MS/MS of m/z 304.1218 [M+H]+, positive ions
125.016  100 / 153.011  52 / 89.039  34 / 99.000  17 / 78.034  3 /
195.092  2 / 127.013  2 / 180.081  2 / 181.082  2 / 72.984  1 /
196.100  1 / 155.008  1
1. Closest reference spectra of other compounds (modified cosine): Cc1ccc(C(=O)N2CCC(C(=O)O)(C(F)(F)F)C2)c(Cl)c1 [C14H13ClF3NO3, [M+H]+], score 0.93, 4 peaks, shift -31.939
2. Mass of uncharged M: 303.1138
3. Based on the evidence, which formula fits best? C16H18ClN3O
4. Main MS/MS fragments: 153.011 C8H6ClO+, 125.016 C7H6Cl+, 89.039 C7H5+, 78.034 C5H4N+
5. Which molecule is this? 2-chloro-N-{4-[(dimethylamino)methyl]pyridin-2-yl}-4-methylbenzamide
6. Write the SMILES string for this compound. C(=O)(Nc1cc(CN(C)C)ccn1)c1ccc(C)cc1Cl
7. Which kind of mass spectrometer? Bruker timsTOF Pro 2
8. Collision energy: 60 eV
9. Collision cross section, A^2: 173.5
